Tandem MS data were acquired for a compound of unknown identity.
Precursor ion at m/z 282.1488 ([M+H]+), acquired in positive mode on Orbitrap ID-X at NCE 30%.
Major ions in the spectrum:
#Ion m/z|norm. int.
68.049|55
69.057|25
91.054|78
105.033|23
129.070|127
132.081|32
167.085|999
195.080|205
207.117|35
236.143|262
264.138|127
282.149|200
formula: C18H19NO2
smiles: O=C(O)C(c1ccccc1)(c1ccccc1)C1CCNC1
name: (S)-2,2-diphenyl-2-(pyrrolidin-3-yl)acetic acid
